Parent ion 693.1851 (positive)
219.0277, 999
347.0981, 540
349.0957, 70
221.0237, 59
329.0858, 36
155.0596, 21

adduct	[2M+H]+
neutral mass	346.0900
formula	C16H15FN4O2S
precursor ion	C32H31F2N8O4S2+
fragments	219.0277 C12H8FOS+
groups	amide, benzene ring, thiophene, aryl fluoride
smiles	Cc1sc(C(=O)NCCc2n[nH]c(=O)[nH]2)cc1-c1ccc(F)cc1
name	4-(4-fluorophenyl)-5-methyl-N-[2-(5-oxo-4,5-dihydro-1H-1,2,4-triazol-3-yl)ethyl]thiophene-2-carboxamide
instrument	Bruker timsTOF Pro 2
collision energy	40 eV
ccs	247.7
